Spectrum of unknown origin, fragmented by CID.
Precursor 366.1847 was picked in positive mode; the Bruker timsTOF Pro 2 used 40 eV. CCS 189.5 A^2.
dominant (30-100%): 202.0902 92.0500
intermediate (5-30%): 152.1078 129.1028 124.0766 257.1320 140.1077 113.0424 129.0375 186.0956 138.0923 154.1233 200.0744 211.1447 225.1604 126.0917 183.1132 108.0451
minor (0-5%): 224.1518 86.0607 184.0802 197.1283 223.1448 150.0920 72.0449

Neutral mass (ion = [M+H]+): 366.1847 - 1.0073 = 365.1774 Da.
A 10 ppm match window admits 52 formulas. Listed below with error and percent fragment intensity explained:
C18H27N3O3S +0.3 ppm, 97%
C13H28ClN7OS +2.6 ppm, 100%
C12H28N7O2PS +3.1 ppm, 100%
C11H24FN9O2S +4.5 ppm, 100%
Tied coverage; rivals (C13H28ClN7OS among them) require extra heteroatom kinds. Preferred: C18H27N3O3S, +0.3 ppm, RDBE 7.
Fragment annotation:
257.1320 C12H21N2O2S+, loss of C6H7NO
202.0902 C9H16NO2S+, loss of C9H12N2O
152.1078 C9H14NO+, loss of C9H14N2O2S
140.1077 C8H14NO+, loss of C10H14N2O2S
129.1028 C6H13N2O+, loss of C12H15NO2S
124.0766 C7H10NO+, loss of C11H18N2O2S
92.0500 C6H6N+, loss of C12H22N2O3S
In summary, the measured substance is CCNC(=O)CN1CCOC2(CCS(=O)(=Nc3ccccc3)CC2)C1, of composition C18H27N3O3S.
